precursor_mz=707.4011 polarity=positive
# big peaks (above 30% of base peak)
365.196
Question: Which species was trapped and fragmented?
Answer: [2M+Na]+
Question: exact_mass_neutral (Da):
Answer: 342.2056
Question: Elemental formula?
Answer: C19H26N4O2
Question: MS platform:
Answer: Bruker timsTOF Pro 2
Question: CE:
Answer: 20 eV
Question: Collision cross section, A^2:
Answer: 273.6
